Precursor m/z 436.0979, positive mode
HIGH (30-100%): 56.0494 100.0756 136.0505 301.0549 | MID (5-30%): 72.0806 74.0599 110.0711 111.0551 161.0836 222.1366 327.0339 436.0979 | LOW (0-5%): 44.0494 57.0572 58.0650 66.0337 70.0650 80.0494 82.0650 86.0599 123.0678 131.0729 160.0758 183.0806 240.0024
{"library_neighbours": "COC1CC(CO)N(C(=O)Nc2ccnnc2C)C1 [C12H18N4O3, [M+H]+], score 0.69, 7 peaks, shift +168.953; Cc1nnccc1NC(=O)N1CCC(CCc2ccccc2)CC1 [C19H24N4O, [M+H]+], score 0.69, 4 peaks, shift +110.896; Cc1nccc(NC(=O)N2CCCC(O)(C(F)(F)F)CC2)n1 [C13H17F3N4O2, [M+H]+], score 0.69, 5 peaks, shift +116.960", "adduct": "[M+H]+", "formula": "C18H22BrN5O3", "class": "Benzene and substituted derivatives / N-phenylureas", "name": "Rabusertib", "smiles": "Cc1cnc(NC(=O)Nc2cc(Br)c(C)cc2OCC2CNCCO2)cn1", "instrument": "Orbitrap ID-X, MSn scans merged into one pseudo-MS2", "collision_energy": "merged NCE 15/20/40/60"}
